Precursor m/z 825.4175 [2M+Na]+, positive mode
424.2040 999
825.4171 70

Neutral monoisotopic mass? 401.2137
Suggest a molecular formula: C22H31N3O2S
MS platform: Bruker timsTOF Pro 2
Which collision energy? 20 eV
CCS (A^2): 280.5
